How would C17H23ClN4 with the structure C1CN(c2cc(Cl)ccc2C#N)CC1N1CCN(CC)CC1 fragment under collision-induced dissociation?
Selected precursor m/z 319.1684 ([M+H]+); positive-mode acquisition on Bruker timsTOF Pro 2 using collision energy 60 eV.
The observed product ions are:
# m/e	Relative intensity	annotation
97.0767	23	C5H9N2+
100.0188	15	C7H2N+
111.0002	11	C6H4Cl+
135.9952	37	C7H3ClN+
138.0110	31	C7H5ClN+
143.0725	18	C10H9N+
153.0578	16	C11H7N+
163.0061	100	C8H4ClN2+
165.0219	34	C8H6ClN2+
169.0767	38	C11H9N2+
188.0265	78	C11H7ClN+
